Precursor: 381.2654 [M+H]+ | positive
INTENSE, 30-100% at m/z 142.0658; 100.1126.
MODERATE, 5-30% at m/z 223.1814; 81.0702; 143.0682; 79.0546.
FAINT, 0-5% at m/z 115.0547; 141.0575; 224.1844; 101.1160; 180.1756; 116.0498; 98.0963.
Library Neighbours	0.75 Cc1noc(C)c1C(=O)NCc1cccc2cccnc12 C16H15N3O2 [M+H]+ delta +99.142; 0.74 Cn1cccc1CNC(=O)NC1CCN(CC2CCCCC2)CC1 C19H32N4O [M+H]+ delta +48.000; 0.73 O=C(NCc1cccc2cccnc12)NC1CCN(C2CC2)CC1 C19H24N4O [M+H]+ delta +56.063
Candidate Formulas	C23H32N4O (+1.3 ppm), C22H37ClN2O (-3.5 ppm), C20H38F2O2S (+5.4 ppm), C21H42Cl2O (-8.3 ppm); 27 CHNOPSFCl formulas within 10 ppm
Formula	C23H32N4O
Smiles	CC1CCN(C2CCC(NC(=O)NCc3cccc4cccnc34)CC2)CC1
Instrument	Bruker timsTOF Pro 2
Collision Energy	60 eV
Ccs	194.7
